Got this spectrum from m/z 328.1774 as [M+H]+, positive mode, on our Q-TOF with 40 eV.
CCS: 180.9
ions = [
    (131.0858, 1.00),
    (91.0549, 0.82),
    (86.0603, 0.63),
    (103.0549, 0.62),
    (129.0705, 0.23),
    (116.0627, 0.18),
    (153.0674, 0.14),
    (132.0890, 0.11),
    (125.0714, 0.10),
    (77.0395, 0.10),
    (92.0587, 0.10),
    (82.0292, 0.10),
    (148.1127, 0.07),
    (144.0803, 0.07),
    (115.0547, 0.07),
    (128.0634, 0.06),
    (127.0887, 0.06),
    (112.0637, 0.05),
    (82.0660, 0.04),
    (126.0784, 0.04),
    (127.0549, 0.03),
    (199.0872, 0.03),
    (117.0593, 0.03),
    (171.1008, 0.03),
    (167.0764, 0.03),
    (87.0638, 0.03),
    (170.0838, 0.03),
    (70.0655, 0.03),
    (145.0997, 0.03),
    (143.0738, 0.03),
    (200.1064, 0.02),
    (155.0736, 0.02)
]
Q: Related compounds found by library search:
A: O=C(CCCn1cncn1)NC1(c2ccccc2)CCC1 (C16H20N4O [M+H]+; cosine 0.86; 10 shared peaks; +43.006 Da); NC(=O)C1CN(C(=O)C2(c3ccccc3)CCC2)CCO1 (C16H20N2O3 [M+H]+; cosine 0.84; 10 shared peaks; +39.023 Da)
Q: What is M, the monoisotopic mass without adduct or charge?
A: 327.1695
Q: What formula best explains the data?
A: C17H21N5O2
Q: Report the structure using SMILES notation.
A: CN(C)C(=O)Cn1cc(C(=O)NCC2(c3ccccc3)CC2)nn1
